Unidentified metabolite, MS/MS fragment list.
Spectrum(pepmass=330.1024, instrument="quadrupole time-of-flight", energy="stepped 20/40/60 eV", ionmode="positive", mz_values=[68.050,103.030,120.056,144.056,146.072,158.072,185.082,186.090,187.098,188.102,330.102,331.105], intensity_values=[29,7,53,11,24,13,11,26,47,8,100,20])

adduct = [M+H]+
formula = C15H15N5O2S
smiles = N#Cc1cccnc1N1CCN(S(=O)(=O)c2cccnc2)CC1
name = 2-[4-(pyridine-3-sulfonyl)piperazin-1-yl]pyridine-3-carbonitrile
